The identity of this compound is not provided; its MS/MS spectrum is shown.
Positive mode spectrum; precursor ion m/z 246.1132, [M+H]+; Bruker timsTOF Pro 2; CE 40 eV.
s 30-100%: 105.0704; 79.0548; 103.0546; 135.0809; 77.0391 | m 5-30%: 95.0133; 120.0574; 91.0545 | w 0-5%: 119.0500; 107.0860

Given [M+H]+, one obtains M = 246.1132 - 1.0073 = 245.1059 Da.
My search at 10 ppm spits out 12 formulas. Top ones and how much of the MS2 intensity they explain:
C11H16FNO4 -1.7 ppm, 86%
C14H15NO3 +3.0 ppm, 99%
C9H16ClN5O +6.5 ppm, 87%
C8H16N5O2P +7.2 ppm, 100%
C7H12FN7O2 +9.3 ppm, 99%
Parsimony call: C14H15NO3 (+3.0 ppm, RDBE 8) beats C8H16N5O2P, which covers the fragments equally but needs more heteroatom kinds.
Fragment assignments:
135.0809 C9H11O+, loss of C5H5NO2
120.0574 C8H8O+, loss of C6H8NO2
105.0704 C8H9+, loss of C6H7NO3
103.0546 C8H7+, loss of C6H9NO3
95.0133 C5H3O2+, loss of C9H13NO
79.0548 C6H7+, loss of C8H9NO3
77.0391 C6H5+, loss of C8H11NO3; phenyl
Explained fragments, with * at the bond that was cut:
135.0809 *CCc1ccccc1OC
120.0574 *Cc1ccccc1OC
105.0704 *CCc1ccccc1*
103.0546 *CCc1ccccc1*
Final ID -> COc1ccccc1CCNC(=O)c1ccco1 | C14H15NO3
